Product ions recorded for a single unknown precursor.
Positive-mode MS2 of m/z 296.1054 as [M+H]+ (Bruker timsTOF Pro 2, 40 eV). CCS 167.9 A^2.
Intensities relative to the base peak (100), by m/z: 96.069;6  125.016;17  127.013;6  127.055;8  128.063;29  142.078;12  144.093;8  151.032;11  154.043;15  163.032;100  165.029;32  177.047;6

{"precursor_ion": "C15H19ClNO3+", "formula": "C15H18ClNO3", "rdbe": "7", "smiles": "CC(=O)OCC1CCC(=O)N(C)C1c1cccc(Cl)c1"}
